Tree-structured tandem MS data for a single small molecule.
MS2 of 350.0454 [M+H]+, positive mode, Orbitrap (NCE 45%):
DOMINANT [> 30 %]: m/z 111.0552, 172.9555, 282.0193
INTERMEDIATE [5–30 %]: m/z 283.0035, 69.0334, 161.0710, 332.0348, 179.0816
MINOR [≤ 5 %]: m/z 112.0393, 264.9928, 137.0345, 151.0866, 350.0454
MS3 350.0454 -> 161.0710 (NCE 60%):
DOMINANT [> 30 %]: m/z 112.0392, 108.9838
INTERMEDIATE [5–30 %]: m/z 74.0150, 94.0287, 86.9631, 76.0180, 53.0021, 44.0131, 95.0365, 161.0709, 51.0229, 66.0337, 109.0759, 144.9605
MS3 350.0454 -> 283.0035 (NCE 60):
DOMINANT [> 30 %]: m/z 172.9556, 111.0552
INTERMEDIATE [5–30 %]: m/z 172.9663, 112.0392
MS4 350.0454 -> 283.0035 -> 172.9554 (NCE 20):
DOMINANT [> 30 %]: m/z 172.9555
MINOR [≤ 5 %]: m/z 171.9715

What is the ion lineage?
C16H14Cl2N3O2+ -(C7H5Cl2NO)-> C9H9N2O+
- Formula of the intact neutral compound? C16H13Cl2N3O2
- Compound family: Benzenoids > Benzene and substituted derivatives > Benzoic acids and derivatives
- Assigned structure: O=C(Nc1ccnc(NC(=O)C2CC2)c1)c1c(Cl)cccc1Cl
